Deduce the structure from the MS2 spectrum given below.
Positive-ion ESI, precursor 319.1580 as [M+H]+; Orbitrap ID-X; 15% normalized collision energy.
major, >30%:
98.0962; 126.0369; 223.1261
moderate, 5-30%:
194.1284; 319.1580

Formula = C16H22N4OS
Smiles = Cc1nc(C)c(CN2CCC(COc3cnccn3)CC2)s1
Name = 2-({1-[(2,4-dimethyl-1,3-thiazol-5-yl)methyl]piperidin-4-yl}methoxy)pyrazine
